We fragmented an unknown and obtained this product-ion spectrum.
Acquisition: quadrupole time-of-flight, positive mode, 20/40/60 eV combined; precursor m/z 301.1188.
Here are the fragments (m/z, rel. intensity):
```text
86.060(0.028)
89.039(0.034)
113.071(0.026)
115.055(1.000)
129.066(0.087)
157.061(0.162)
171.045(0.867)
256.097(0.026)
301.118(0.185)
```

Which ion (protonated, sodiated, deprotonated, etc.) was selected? [M+H]+. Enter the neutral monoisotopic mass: 300.1110. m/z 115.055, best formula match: C9H7+. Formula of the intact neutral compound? C16H16N2O4. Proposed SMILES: NC(=O)C1(O)CCN(C(=O)c2ccc(-c3ccccc3)o2)C1.
